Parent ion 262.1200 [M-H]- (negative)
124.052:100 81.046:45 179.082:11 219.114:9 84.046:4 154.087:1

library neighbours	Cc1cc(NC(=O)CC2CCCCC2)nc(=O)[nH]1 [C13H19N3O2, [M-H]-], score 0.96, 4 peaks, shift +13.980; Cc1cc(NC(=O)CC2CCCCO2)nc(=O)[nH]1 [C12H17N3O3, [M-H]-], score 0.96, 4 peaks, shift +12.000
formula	C13H17N3O3
fragments	219.114 C12H15N2O2-; 179.082 C9H11N2O2-; 124.052 C5H6N3O-; 84.046 C4H6NO-; 81.046 C4H5N2-
groups	amide; pyrimidine
smiles	n1c(NC(=O)C2CCOC2C2CC2)cc(C)[nH]c1=O
instrument	Bruker timsTOF Pro 2
collision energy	40 eV
ccs	165.7
